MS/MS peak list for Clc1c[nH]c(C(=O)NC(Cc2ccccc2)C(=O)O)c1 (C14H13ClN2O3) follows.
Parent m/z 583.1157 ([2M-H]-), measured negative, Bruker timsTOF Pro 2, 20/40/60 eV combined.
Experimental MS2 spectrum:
**abundant** 291.055 [C14H12ClN2O3-]
**less abundant** 99.996 [C4H3ClN-], 143.002 [C5H4ClN2O-], 190.050 [C10H8NO3-], 247.064 [C13H12ClN2O-]
**low abundance** 147.047 [C9H7O2-]
Ion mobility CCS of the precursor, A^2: 231.6
